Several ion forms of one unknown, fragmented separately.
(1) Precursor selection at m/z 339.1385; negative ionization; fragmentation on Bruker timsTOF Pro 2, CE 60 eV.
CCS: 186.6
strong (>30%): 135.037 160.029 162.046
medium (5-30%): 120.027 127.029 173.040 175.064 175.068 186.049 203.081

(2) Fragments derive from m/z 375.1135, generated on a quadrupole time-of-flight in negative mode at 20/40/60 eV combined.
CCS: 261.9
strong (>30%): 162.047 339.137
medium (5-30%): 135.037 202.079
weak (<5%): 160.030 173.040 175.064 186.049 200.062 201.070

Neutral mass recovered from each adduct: 340.1458 from 339.1385 as [M-H]-; 340.1441 from 375.1135 as [M+Cl]-.
Question: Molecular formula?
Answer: C17H17FN6O
Question: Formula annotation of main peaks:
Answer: from the [M-H]- precursor, 186.049 C10H5FN3-; 175.068 C10H8FN2-; 175.064 C8H7N4O-; 162.046 C8H5FN3-; 127.029 C8H3N2-
Question: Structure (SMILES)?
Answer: Cn1nccc1C1NC(=O)CCC1Nc1ncnc2ccc(F)cc12
